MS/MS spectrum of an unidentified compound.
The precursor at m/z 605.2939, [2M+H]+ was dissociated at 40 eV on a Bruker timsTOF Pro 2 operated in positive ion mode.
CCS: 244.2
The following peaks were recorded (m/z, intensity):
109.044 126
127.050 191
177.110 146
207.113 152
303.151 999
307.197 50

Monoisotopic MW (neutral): 302.1431
What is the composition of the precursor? C34H39F2N4O4+
Peak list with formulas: 303.151 C17H20FN2O2+, 207.113 C11H15N2O2+, 127.050 C5H7N2O2+, 109.044 C7H6F+
m/z 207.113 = C11H15N2O2+
What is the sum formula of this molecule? C17H19FN2O2
Degrees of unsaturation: 9
Groups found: amide; benzene ring; aryl fluoride
Structure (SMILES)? Cc1cc(C(=O)NCC2(c3ccc(F)cc3)CCCC2)on1
